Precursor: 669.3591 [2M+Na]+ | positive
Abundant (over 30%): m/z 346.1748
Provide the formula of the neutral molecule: C16H25N3O4. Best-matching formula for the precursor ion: C32H50N6NaO8+. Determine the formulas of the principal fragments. 346.1748 C16H25N3NaO4+. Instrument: Bruker timsTOF Pro 2. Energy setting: stepped 20/40/60 eV. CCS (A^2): 264.9.
